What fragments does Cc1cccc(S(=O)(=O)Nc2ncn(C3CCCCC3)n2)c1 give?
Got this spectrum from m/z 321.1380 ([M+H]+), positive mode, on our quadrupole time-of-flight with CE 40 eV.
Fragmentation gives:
[84.0438] 18; [91.0549] 92 <C7H7+>; [133.0764] 19 <C8H9N2+>; [146.0719] 23 <C8H8N3+>; [146.9976] 16 <C2H3N4O2S+>; [173.0827] 100; [221.0496] 17 <C9H9N4OS+>; [239.0602] 46 <C9H11N4O2S+>
Collision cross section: 180.9
